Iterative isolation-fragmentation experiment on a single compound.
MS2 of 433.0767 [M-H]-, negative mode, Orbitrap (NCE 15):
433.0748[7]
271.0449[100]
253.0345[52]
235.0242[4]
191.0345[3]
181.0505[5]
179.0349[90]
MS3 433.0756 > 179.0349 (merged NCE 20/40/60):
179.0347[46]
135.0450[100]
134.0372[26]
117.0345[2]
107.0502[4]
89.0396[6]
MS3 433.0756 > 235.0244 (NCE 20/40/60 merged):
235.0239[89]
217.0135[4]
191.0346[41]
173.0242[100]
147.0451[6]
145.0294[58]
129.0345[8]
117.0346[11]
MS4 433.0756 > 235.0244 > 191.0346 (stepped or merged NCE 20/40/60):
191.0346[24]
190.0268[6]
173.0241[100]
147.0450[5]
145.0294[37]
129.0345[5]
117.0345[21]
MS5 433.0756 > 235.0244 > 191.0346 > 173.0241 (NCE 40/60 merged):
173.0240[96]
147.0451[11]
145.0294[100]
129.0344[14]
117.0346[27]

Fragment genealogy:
C20H17O11- -(C11H10O7)-> C9H7O4-
C20H17O11- -(C9H10O5)-> C11H7O6- -(CO2)-> C10H7O4- -(H2O)-> C10H5O3-
Which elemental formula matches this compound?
C20H18O11
Class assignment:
Phenylpropanoids and polyketides > Cinnamic acids and derivatives > Hydroxycinnamic acids and derivatives
Biosynthetic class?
Shikimates and Phenylpropanoids; Phenylpropanoids (C6-C3)
Report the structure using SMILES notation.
Oc1ccc(CC(O)(C(=O)O)C(OC(=O)C=Cc2ccc(O)c(O)c2)C(=O)O)cc1O
Compound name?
Fukinolic acid
Where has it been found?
Actaea racemosa, Petasites japonicus, Actaea simplex, among others
